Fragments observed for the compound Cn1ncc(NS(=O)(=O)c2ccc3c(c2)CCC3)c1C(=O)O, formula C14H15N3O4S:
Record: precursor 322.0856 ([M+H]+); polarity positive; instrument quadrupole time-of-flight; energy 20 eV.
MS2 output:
- 322.0859 100%
- 278.0962 71%
- 183.0478 39%
- 165.0375 24%
- 96.0559 11%
- 97.0632 7%
- 181.0326 6%
- 117.0707 4%
- 210.0593 3%
- 119.0862 3%
- 237.0705 3%
